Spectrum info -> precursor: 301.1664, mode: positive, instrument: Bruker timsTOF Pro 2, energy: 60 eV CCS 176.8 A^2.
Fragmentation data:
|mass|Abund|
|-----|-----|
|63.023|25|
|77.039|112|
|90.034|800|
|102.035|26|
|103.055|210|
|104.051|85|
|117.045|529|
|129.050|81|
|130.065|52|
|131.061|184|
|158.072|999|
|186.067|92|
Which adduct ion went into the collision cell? [M+H]+
Deduce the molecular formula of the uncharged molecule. C16H20N4O2
What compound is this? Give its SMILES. CCOC1CC(NC(=O)c2ccc(-c3nnc(C)[nH]3)cc2)C1
